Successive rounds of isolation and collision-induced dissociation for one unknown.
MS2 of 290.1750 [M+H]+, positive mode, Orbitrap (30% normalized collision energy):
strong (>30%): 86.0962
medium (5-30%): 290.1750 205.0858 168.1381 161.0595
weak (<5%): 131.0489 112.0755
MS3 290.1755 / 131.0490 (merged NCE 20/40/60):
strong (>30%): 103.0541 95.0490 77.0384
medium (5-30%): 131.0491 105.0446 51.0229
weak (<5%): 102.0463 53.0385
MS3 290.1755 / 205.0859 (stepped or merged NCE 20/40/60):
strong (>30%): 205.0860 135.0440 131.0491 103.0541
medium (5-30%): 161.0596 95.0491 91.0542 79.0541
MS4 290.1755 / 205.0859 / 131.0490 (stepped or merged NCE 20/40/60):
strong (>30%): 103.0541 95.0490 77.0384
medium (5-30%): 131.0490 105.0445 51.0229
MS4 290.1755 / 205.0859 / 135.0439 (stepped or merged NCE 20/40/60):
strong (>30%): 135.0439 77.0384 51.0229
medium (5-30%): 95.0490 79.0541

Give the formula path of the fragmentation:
C17H24NO3+, minus C8H17NO2 gives C9H7O+
C17H24NO3+, minus C5H11N gives C12H13O3+, minus C3H6O2 gives C9H7O+
C17H24NO3+, minus C5H11N gives C12H13O3+, minus C4H6O gives C8H7O2+
{"formula": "C17H23NO3", "np_class": "Alkaloids > Lysine alkaloids > Piperidine alkaloids", "name": "Tetrahydropiperine", "smiles": "O=C(CCCCc1ccc2c(c1)OCO2)N1CCCCC1", "main_genus": "Piper"}
